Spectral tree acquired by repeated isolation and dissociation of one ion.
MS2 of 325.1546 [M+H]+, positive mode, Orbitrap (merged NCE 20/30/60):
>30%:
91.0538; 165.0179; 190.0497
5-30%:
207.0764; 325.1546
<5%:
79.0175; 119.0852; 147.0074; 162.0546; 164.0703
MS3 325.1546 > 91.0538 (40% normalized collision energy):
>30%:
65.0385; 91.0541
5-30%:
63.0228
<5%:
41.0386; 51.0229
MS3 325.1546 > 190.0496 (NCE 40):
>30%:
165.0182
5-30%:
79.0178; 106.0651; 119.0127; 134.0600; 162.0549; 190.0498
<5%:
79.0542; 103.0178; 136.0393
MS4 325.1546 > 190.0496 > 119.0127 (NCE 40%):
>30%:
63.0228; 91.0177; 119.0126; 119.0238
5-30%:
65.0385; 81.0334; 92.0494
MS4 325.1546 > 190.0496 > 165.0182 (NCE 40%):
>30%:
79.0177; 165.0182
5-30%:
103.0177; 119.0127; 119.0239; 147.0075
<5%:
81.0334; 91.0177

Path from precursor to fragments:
C19H21N2O3+ -(C12H14N2O3)-> C7H7+
C19H21N2O3+ -(C9H13N)-> C10H8NO3+ -(C3H5NO)-> C7H3O2+
formula	C19H20N2O3
smiles	CC(CNC(=O)c1ccc2c(c1)C(=O)NCCO2)c1ccccc1
